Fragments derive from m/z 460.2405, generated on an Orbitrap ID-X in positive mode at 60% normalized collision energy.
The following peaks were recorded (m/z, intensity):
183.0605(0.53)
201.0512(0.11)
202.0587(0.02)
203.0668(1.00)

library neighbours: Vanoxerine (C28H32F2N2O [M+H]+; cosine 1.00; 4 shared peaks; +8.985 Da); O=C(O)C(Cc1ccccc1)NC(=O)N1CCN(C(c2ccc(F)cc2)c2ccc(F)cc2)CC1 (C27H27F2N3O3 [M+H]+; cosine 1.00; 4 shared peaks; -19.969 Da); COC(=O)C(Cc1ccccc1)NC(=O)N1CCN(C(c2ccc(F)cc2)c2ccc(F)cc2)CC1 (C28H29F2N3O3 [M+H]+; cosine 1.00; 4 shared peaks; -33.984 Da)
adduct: [M+H]+
formula: C25H31F2N3O3
precursor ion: C25H32F2N3O3+
rdbe: 11
name: C25H31F2N3O3
smiles: CCC(C)C(NC(=O)N1CCN(C(c2ccc(F)cc2)c2ccc(F)cc2)CC1)C(=O)OC
